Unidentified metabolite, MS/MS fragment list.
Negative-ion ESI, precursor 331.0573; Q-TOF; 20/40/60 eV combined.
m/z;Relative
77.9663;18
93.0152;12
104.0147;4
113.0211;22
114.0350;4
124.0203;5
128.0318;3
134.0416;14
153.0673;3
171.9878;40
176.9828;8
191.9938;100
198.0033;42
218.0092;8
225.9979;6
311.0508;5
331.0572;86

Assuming [M-H]-, what neutral mass results? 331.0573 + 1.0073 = 332.0646 Da.
Formula: C13H14F2N2O4S, +1.0 ppm, RDBE 7 (one of 100 candidates at 10 ppm).
Identify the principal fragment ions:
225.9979 C9H5FNO3S-, loss of C4H8FNO
218.0092 C8H6F2NO2S-, loss of C5H7NO2
198.0033 C8H5FNO2S-, loss of C5H8FNO2
191.9938 C6H4F2NO2S-, loss of C7H9NO2
176.9828 C6H3F2O2S-, loss of C7H10N2O2
171.9878 C6H3FNO2S-, loss of C7H10FNO2
113.0211 C6H3F2-, loss of C7H10N2O4S
93.0152 C6H2F-, loss of C7H11FN2O4S
77.9663 NO2S-, loss of C13H13F2NO2
Which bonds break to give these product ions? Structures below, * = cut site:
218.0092 *CC(*)NS(=O)(=O)c1ccc(F)cc1F
191.9938 *NS(=O)(=O)c1ccc(F)cc1F
176.9828 *S(=O)(=O)c1ccc(F)cc1F
113.0211 *c1ccc(F)cc1F
Answer: C13H14F2N2O4S, CC(C)N1C(=O)CC(NS(=O)(=O)c2ccc(F)cc2F)C1=O
